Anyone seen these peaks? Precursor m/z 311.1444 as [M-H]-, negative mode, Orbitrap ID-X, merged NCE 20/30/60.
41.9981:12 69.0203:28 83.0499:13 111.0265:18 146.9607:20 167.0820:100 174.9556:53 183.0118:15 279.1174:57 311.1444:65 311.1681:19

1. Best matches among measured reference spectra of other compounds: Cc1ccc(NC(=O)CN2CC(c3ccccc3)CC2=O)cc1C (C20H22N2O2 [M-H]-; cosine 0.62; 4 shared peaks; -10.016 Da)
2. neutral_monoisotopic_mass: 312.1508
3. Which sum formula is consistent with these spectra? C15H24N2O3S
4. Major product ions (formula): 279.1174 C14H19N2O2S-; 167.0820 C8H11N2O2-; 111.0265 C6H7S-
5. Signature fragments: 41.9981 = cyanate
6. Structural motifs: amide; methoxy; thioether
7. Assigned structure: O=C(CCc1c(C)noc1C)NCC1(OC)CCSCC1
